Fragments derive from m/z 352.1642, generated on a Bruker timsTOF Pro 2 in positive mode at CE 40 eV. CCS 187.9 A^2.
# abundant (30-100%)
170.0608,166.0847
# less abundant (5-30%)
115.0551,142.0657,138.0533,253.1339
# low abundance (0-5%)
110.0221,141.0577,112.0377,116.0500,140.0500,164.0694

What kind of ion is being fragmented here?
[M+H]+
State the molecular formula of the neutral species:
C18H20F3N3O
Structure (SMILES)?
N1(CC(F)(F)F)CCCC(NC(=O)c2ccc(C3(C#N)CC3)cc2)C1
